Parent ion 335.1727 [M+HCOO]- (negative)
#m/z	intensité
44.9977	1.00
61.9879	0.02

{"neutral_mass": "290.1743", "candidate_formulas": "C15H22N4O2 (+0.8 ppm), C8H22N10S (-1.6 ppm), C15H30OS2 (+2.4 ppm), C12H23FN4O3 (-3.2 ppm), C10H23ClN8 (+3.7 ppm); 6 CHNOPSFCl formulas within 5 ppm", "formula": "C15H22N4O2", "smiles": "O=C(C1CCN(c2cnccn2)CC1)N1CCCC1CO", "instrument": "Orbitrap ID-X", "collision_energy": "NCE 20/60 merged"}
